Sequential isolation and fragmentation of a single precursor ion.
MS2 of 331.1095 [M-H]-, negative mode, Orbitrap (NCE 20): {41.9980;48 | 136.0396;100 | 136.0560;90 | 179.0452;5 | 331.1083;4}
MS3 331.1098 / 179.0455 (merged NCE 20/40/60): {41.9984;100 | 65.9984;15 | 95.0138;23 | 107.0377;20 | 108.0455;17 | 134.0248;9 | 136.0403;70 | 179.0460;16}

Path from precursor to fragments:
C17H16FN2O4-, minus C9H9FO gives C8H7N2O3-
Question: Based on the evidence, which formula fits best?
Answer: C17H17FN2O4
Question: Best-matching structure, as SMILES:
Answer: COC(CNC(=O)Nc1ccc2c(c1)OCO2)c1cccc(F)c1
